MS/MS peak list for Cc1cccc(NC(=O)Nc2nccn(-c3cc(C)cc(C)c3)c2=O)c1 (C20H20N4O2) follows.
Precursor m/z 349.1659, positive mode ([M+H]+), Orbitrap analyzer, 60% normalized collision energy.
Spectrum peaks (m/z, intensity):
216.1134:100[C12H14N3O+] 105.0697:20[C8H9+] 242.0925:17[C13H12N3O2+] 188.1182:14[C11H14N3+] 82.0398:13[C3H4N3+] 131.0728:11 156.0681:9[C10H8N2+] 144.0806:7 110.0348:7[C4H4N3O+] 171.0921:6[C11H11N2+] 146.0963:6 94.0400:5[C4H4N3+]
